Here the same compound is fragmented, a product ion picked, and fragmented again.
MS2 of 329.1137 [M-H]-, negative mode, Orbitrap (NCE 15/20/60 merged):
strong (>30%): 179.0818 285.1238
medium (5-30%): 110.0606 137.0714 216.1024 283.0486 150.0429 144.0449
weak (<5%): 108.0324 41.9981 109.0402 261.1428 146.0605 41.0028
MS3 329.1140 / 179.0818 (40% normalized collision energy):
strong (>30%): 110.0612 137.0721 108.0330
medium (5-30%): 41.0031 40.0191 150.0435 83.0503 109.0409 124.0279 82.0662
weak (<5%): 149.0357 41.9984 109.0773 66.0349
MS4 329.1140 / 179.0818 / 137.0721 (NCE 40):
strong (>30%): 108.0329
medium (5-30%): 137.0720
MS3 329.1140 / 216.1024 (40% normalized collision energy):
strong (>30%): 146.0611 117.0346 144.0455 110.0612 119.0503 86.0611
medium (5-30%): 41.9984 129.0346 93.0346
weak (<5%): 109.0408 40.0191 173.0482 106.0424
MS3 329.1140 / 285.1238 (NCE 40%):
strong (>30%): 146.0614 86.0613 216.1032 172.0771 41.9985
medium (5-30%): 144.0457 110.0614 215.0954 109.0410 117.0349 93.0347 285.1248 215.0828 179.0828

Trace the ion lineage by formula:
C17H17N2O5-, minus C8H6O3 gives C9H11N2O2-, minus C2H2O gives C7H9N2O-
C17H17N2O5-, minus CO2 gives C16H17N2O3-
FORMULA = C17H18N2O5
SMILES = C(C)Cc1nc(C(=O)N2CCOc3ccccc3C2C(=O)O)co1
